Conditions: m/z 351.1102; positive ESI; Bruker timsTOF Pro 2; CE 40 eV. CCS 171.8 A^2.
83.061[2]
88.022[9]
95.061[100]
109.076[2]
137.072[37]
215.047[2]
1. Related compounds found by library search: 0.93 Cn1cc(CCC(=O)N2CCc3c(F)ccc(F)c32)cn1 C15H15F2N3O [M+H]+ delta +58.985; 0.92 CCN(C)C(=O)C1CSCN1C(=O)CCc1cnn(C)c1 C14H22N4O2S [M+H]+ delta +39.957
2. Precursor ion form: [M+H]+
3. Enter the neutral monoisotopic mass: 350.1024
4. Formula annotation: C13H17F3N4O2S
5. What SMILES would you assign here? Cn1cc(CCC(=O)N2CSCC2C(=O)NCC(F)(F)F)cn1
